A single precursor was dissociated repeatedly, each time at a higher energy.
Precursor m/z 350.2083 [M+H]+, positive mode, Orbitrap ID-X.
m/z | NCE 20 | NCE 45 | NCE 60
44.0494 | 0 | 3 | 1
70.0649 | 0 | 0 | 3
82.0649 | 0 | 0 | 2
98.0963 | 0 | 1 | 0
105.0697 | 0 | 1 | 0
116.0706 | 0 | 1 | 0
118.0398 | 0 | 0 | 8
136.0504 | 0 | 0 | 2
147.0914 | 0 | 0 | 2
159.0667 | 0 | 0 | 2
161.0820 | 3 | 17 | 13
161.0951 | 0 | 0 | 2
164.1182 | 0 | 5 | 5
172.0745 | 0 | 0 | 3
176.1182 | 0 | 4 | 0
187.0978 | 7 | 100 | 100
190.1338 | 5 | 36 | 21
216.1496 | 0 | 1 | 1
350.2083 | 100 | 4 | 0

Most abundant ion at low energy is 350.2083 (C19H24N7+); at high energy it is 187.0978 (C10H11N4+).
Fragments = 190.1338 C11H16N3+, 187.0978 C10H11N4+, 161.0820 C8H9N4+
Formula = C19H23N7
Smiles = Cc1nc(C2CC2)nc(N2CCN(c3ncnc4[nH]ccc34)CC2)c1C
